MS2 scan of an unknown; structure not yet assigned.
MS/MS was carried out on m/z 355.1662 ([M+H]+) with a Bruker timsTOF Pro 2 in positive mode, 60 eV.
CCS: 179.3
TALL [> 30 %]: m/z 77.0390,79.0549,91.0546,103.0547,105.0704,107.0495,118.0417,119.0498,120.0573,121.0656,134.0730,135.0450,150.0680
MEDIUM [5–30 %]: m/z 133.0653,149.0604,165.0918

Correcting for [M+H]+, the parent compound comes out at 355.1662 - 1.0073 = 354.1589 Da.
Elemental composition C20H22N2O4 (+2.7 ppm, RDBE 11), picked from 63 formulas within 10 ppm.
Major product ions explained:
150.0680 C9H10O2+, loss of C11H13N2O2
135.0450 C8H7O2+, loss of C12H16N2O2
134.0730 C9H10O+, loss of C11H13N2O3
121.0656 C8H9O+, loss of C12H14N2O3; methoxybenzyl
119.0498 C8H7O+, loss of C12H16N2O3
107.0495 C7H7O+, loss of C13H16N2O3; hydroxybenzyl
103.0547 C8H7+, loss of C12H16N2O4
91.0546 C7H7+, loss of C13H16N2O4; benzyl/tropylium
79.0549 C6H7+, loss of C14H16N2O4
Each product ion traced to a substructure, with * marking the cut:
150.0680 *Cc1ccc(OC)c(OC)c1
135.0450 *c1ccc(OC)c(OC)c1
79.0549 *c1cccc(*)c1
With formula C20H22N2O4, the structure that explains the spectrum is COc1ccc(CCN(C)C(=O)COc2cccc(C#N)c2)cc1OC.
Heads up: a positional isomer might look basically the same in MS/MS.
